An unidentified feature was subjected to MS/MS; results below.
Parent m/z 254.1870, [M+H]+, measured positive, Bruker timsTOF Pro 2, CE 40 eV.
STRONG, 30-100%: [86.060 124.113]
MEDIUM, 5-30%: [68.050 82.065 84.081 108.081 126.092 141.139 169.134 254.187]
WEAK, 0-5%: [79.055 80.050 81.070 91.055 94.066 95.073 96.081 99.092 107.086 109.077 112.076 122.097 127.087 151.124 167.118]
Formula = C13H23N3O2
Groups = amide; alcohol; secondary amine; tertiary amine; pyrrolidine
Smiles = CC1CC(NC(=O)C2CC(O)CN2)CN1C1CC1
